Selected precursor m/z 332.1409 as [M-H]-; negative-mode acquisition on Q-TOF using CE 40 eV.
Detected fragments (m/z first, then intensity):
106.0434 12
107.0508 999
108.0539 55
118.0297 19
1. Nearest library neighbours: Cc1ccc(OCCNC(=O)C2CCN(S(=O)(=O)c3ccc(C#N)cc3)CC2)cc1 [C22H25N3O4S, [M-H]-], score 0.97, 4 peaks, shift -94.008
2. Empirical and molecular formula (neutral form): C20H19N3O2
3. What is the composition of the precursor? C20H18N3O2-
4. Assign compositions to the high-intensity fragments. 107.0508 C7H7O-
5. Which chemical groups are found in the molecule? amide, phenol, aniline nitrogen, benzene ring, pyridine
6. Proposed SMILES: O=C(Cc1cccc(O)c1)Nc1ccc(NCc2ccccn2)cc1
